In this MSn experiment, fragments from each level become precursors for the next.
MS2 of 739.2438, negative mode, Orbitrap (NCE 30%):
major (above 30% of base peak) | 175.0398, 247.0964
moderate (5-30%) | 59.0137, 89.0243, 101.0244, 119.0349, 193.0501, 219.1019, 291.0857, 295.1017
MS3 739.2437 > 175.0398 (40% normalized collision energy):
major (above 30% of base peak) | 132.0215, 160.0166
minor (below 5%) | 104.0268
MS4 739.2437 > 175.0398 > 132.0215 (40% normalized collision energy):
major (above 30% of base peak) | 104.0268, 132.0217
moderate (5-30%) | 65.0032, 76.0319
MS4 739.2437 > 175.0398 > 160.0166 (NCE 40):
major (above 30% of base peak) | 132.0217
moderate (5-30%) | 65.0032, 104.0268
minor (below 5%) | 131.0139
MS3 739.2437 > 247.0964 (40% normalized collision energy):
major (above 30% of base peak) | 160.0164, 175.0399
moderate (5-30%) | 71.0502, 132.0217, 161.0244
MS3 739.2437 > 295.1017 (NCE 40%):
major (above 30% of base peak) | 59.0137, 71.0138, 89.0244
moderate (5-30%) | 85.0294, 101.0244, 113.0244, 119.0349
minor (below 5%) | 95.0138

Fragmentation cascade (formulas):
C34H43O18- -(C24H36O15)-> C10H7O3- -(C2H3O)-> C8H4O2-
C34H43O18- -(C24H36O15)-> C10H7O3- -(CH3)-> C9H4O3-
C34H43O18- -(C20H28O14)-> C14H15O4-
C34H43O18- -(C23H24O9)-> C11H19O9-
What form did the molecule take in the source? [M-H]-
Predicted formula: C34H44O18
Compound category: Organooxygen compounds / Carbohydrates and carbohydrate conjugates
Molecular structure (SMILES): COc1cc(C=CC(=O)OC(C)(C)C(OC2OC(CO)C(O)C(O)C2O)C(=O)OCc2ccc(OC3OC(CO)C(O)C(O)C3O)cc2)ccc1O
